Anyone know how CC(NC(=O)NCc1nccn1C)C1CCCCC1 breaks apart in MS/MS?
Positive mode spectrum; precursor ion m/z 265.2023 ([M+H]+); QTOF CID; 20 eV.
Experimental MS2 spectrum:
138.067 100 C6H8N3O+
112.088 92 C5H10N3+
95.061 67 C5H7N2+
265.203 8 C14H25N4O+
